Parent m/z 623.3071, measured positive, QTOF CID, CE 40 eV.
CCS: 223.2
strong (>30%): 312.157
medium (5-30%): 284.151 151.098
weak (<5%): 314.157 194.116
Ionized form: [2M+H]+. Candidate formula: C15H17N7O. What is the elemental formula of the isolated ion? C30H35N14O2+. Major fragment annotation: 312.157 C15H18N7O+, 151.098 C7H11N4+. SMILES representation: CCc1nnc2n1CCN(C(=O)Cn1nnc3ccccc31)C2.
